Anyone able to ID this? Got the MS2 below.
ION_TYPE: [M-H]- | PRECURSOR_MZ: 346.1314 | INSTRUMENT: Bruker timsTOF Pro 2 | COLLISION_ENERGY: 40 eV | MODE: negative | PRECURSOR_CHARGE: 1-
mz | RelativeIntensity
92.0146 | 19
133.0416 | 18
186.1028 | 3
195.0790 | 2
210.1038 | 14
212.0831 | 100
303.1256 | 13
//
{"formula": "C19H17N5O2", "smiles": "Cc1nc(-c2ccc(NC(=O)c3cc(-c4ccco4)[nH]n3)cc2)[nH]c1C"}
